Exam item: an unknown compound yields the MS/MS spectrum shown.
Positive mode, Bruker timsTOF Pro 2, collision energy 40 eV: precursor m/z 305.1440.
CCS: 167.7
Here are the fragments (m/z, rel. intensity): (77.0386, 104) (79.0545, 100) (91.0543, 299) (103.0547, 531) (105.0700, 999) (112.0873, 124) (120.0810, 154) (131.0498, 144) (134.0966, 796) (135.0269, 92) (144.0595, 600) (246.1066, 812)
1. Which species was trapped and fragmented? [M+H]+
2. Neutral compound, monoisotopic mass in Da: 304.1358
3. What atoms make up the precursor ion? C15H21N4OS+
4. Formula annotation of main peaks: 246.1066 C13H16N3S+; 144.0595 C5H10N3S+; 134.0966 C9H12N+; 131.0498 C9H7O+; 120.0810 C8H10N+; 105.0700 C8H9+; 103.0547 C8H7+; 91.0543 C7H7+
5. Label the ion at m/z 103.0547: C8H7+
6. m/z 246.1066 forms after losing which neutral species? C2H5NO
7. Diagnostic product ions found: 91.0543 = benzyl/tropylium; 77.0386 = phenyl
8. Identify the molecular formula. C15H20N4OS
9. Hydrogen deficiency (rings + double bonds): 8
10. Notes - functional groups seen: amide, thioether, benzene ring
11. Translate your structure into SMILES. CCc1nnc(SC(Cc2ccccc2)C(=O)NC)n1C
12. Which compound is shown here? 2-[(5-ethyl-4-methyl-4H-1,2,4-triazol-3-yl)sulfanyl]-N-methyl-3-phenylpropanamide
